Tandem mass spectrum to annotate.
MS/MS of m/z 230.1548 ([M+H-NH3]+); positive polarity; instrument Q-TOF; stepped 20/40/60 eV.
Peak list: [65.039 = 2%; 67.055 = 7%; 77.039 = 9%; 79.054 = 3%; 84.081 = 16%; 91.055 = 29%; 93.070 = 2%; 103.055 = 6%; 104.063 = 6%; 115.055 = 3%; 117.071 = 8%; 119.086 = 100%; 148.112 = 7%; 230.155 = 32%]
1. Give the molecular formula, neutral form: C15H22N2O
2. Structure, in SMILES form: Cc1ccc(C)c(CC(=O)NCC(N)C2CC2)c1
